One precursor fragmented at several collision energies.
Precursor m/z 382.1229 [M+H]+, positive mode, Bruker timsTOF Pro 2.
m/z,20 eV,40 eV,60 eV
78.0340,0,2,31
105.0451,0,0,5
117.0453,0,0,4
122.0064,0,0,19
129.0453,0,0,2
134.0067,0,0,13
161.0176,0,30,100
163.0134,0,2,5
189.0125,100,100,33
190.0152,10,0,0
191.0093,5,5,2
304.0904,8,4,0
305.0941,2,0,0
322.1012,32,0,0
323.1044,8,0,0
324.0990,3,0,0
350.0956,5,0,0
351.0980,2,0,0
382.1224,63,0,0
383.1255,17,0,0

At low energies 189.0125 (C9H5N2OS+) dominates the spectrum; 161.0176 (C8H5N2S+) does so at high energies.
- Which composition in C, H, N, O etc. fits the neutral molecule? C20H19N3O3S
- Structure, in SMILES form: CCC(C(=O)OC)N(C(=O)c1csc(-c2ccccn2)n1)c1ccccc1
- What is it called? methyl 2-{N-phenyl-1-[2-(pyridin-2-yl)-1,3-thiazol-4-yl]formamido}butanoate
